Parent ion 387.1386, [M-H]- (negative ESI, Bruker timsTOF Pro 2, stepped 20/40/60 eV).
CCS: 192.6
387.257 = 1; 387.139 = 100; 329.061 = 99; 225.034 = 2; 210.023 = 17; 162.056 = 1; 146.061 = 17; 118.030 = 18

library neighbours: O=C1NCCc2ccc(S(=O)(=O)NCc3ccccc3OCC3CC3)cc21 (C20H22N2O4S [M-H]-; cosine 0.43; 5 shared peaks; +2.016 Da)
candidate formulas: C20H24N2O4S (+0.5 ppm), C12H23ClF6N4O (-1.5 ppm), C17H22F6O3 (-3.7 ppm), C12H22F6N2O5 (+6.7 ppm), C14H22FN6O4P (+8.9 ppm); 123 CHNOPSFCl formulas within 10 ppm
formula: C20H24N2O4S
fragments: 329.061 C16H13N2O4S-; 210.023 C9H8NO3S-; 146.061 C9H8NO-; 118.030 C7H4NO-
groups: lactam, sulfonamide, benzene ring
smiles: CC(C)Oc1ccc(C(C)NS(=O)(=O)c2ccc3c(c2)C(=O)NCC3)cc1
